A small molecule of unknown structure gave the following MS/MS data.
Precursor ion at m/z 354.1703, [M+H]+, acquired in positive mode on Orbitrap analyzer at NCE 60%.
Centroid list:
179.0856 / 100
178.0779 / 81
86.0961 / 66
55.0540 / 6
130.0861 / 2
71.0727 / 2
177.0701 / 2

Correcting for [M+H]+, the parent compound comes out at 354.1703 - 1.0073 = 353.1630 Da.
Elemental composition C21H23NO4 (+0.9 ppm, RDBE 11), picked from 22 formulas within 5 ppm.
Here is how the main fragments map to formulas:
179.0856 C14H11+, loss of C7H13NO4
178.0779 C14H10+, loss of C7H14NO4
86.0961 C5H12N+, loss of C16H12O4
55.0540 C4H7+, loss of C17H17NO4
Fragmentation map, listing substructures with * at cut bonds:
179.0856 *CC1c2ccccc2-c2ccccc21
178.0779 *CC1c2ccccc2-c2ccccc21
86.0961 *C(C(C)C)N(*)C
55.0540 *C(*)C(C)C
Our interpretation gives Fmoc-N-Me-Val-OH (C21H23NO4): CC(C)C(C(=O)O)N(C)C(=O)OCC1c2ccccc2-c2ccccc21
